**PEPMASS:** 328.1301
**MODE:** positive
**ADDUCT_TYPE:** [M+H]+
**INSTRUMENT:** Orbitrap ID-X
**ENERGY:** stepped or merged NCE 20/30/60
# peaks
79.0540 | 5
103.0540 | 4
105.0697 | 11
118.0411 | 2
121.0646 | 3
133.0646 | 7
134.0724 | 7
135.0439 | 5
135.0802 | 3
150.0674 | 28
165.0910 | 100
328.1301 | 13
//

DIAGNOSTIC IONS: 121.0646 = methoxybenzyl
FORMULA: C17H17N3O4
SMILES: COc1ccc(CCn2c(=O)[nH]c3cccnc3c2=O)cc1OC
